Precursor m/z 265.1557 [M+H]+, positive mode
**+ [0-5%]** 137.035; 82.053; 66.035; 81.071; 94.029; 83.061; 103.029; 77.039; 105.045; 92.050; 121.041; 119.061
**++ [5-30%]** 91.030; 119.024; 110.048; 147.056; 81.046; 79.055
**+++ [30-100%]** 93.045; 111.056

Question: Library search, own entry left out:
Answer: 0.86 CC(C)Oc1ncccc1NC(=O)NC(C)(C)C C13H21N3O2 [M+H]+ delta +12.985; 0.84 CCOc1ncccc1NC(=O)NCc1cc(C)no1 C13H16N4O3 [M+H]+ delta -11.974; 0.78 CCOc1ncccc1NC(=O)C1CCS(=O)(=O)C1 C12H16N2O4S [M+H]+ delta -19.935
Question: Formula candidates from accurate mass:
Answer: C12H25O4P (-2.4 ppm), C14H20N2O3 (+3.9 ppm), C11H24N2O3S (-8.9 ppm), C9H18F2N6O (-9.8 ppm); 13 CHNOPSFCl formulas within 10 ppm
Question: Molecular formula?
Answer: C14H20N2O3
Question: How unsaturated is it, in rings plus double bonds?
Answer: 6
Question: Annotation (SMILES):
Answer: CCOc1ncccc1NC(=O)C1CCCOC1C
Question: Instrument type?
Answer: Bruker timsTOF Pro 2
Question: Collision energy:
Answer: 60 eV
Question: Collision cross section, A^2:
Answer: 161.6
